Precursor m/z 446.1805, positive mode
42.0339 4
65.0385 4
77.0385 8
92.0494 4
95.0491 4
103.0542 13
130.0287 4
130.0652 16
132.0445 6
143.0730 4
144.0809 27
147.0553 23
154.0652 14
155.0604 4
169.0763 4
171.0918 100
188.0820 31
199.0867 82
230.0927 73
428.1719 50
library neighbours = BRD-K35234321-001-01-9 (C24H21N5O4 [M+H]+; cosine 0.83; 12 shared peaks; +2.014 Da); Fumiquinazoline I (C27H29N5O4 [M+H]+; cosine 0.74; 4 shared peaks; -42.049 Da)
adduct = [M+H]+
neutral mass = 445.1750
candidate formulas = C17H28FN7O2S2 (+0.5 ppm), C17H25F6N5S (-0.6 ppm), C19H29ClFN5O2S (+4.0 ppm), C24H23N5O4 (-4.0 ppm); 88 CHNOPSFCl formulas within 5 ppm
formula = C24H23N5O4
neutral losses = H2O (water) to 428.1719
class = Organoheterocyclic compounds > Diazanaphthalenes > Benzodiazines
groups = lactam; alcohol; secondary amine; benzene ring; pyrimidine
smiles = C12NC(C)C(=O)N1c1ccccc1C2(O)CC1C(=O)NC(C)c2nc3ccccc3c(=O)n21
name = Fumiquinazoline a
instrument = Orbitrap ID-X, MSn scans merged into one pseudo-MS2
collision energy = merged NCE 15/20/40/60
